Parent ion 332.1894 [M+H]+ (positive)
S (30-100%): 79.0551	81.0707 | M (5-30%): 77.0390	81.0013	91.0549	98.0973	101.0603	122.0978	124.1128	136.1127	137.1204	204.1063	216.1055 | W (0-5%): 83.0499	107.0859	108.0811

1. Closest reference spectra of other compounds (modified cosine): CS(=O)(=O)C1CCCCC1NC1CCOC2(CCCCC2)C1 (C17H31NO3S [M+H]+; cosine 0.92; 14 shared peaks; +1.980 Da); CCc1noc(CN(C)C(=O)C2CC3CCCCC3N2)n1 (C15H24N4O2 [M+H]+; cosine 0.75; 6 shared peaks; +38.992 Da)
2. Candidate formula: C16H29NO4S
3. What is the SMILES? C1CC2(CCO1)CC(NC1CCCCC1S(C)(=O)=O)CCO2
4. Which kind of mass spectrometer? Bruker timsTOF Pro 2
5. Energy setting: 60 eV
6. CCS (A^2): 177.8
